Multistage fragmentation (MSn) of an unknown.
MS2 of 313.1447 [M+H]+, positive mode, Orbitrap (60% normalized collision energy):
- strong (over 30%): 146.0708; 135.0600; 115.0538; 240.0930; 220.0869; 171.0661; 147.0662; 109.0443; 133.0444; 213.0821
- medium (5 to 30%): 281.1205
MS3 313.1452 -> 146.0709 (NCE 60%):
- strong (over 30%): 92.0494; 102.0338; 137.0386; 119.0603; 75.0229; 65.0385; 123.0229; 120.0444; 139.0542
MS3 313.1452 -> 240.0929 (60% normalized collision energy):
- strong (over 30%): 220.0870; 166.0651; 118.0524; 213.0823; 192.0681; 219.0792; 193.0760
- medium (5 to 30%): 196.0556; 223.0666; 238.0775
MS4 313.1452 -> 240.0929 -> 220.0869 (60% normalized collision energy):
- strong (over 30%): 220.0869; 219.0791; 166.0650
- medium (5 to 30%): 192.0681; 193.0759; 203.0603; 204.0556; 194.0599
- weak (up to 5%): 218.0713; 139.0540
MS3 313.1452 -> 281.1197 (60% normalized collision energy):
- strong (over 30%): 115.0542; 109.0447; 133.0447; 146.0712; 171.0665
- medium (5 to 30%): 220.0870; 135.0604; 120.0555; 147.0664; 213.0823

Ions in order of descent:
C17H18FN4O+ -(CH4O)-> C16H14FN4+
formula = C17H17FN4O
smiles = COC(C)(CNc1ncnc2ncccc12)c1ccccc1F
